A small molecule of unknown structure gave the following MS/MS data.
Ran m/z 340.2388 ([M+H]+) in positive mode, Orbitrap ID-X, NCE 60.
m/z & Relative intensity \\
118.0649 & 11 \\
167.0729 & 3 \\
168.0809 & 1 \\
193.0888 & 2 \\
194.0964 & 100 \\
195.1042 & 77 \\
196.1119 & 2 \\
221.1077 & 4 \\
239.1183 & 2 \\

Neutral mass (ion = [M+H]+): 340.2388 - 1.0073 = 339.2315 Da.
Q: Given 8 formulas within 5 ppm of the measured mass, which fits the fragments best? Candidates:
C21H29N3O +1.4 ppm, 98%
C18H30FN3O2 -2.0 ppm, 5%
C11H27F2N9O +2.5 ppm, 52%
C13H33N5O3S +3.3 ppm, 93%
Fragment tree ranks C21H29N3O first (+1.4 ppm, RDBE 9).
Diagnostic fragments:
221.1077 C15H13N2+, loss of C6H17NO
195.1042 C14H13N+, loss of C7H17N2O
194.0964 C14H12N+, loss of C7H18N2O
118.0649 C8H8N+, loss of C13H22N2O
Identified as disopyramide (C21H29N3O); SMILES: CC(C)N(CCC(C(N)=O)(c1ccccc1)c1ccccn1)C(C)C
So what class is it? Organoheterocyclic compounds > Pyridines and derivatives > Pheniramines
